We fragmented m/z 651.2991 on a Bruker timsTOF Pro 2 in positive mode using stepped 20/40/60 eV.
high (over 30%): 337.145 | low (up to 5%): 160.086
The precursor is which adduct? [2M+Na]+. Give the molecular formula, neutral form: C17H19FN4O. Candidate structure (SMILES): CN(CCc1cnccn1)C(=O)NC1CC1c1ccc(F)cc1.
